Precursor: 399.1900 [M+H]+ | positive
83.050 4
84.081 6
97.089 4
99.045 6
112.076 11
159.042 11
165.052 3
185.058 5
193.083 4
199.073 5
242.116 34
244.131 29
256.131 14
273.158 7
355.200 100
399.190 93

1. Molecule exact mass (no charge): 398.1817
2. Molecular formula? C20H25F3N2O3
3. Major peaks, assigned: 355.200 C19H26F3N2O+; 244.131 C13H17F3N+; 242.116 C13H15F3N+
4. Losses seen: CO2 (carbon dioxide) to 355.200
5. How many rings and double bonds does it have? 8
6. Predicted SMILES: C(=O)(O)C1(C(=O)NCC2CCCN(C)C2c2ccc(C(F)(F)F)cc2)CCC1
7. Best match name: 1-[({1-methyl-2-[4-(trifluoromethyl)phenyl]piperidin-3-yl}methyl)carbamoyl]cyclobutane-1-carboxylic acid
8. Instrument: Bruker timsTOF Pro 2
9. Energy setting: 20/40/60 eV combined
10. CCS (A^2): 194.3
